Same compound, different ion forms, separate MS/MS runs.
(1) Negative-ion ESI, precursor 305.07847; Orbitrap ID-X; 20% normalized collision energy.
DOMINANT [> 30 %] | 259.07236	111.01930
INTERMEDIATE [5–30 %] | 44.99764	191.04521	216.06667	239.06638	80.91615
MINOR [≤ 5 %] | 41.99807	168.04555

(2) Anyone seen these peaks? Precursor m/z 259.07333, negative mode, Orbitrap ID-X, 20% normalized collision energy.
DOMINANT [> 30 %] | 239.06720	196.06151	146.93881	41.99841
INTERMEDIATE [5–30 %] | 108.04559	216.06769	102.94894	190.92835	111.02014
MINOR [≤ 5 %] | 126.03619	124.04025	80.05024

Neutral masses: 260.0803 from 305.07847 as [M+HCOO]-, 260.0806 from 259.07333 as [M-H]-.
{"formula": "C10H13FN2O5", "fragments": "from the [M-H]- precursor, 239.06720 C10H11N2O5-, 216.06769 C9H11FNO4-, 196.06151 C9H10NO4-, 111.02014 C4H3N2O2-, 41.99841 CNO-", "smiles": "CC1(F)C(O)C(CO)OC1n1ccc(=O)[nH]c1=O"}
